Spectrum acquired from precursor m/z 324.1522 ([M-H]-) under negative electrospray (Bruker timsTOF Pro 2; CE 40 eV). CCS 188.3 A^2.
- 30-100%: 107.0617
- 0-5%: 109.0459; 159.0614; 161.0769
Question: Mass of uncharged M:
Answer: 325.1590
Question: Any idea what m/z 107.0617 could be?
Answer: C6H7N2-
Question: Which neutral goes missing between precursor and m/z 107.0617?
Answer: C13H12FNO
Question: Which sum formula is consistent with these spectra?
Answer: C19H20FN3O
Question: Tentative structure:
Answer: Cc1cc(NC(=O)N2CCC(=Cc3cccc(F)c3)CC2)ccn1
